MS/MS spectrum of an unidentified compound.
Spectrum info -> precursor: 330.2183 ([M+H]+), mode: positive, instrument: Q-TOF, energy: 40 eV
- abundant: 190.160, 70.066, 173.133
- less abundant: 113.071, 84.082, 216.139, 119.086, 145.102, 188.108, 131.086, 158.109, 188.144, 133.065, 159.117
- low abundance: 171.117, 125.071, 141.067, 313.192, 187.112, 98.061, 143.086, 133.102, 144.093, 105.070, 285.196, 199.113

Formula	C19H27N3O2
Name	(2S)-2-[4-(3,5-dimethylphenyl)piperidine-1-carbonyl]pyrrolidine-1-carboxamide
Smiles	Cc1cc(C)cc(C2CCN(C(=O)C3CCCN3C(N)=O)CC2)c1
